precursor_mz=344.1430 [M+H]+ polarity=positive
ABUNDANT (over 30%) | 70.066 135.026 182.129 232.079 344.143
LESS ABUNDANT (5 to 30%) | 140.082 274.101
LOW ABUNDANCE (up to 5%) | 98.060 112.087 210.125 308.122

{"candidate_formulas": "C9H23FN7O2PS (+0.5 ppm), C18H21N3O2S (+0.8 ppm), C11H21N9S2 (-1.2 ppm), C12H24Cl2FN5O (+4.5 ppm), C13H27FNO4PS (-7.3 ppm); 59 CHNOPSFCl formulas within 10 ppm", "formula": "C18H21N3O2S", "smiles": "CC(C)c1nc(C2CCCN2C(=O)C2Cc3ccccc3S2)no1", "instrument": "Bruker timsTOF Pro 2", "collision_energy": "20 eV", "ccs": "176.8"}
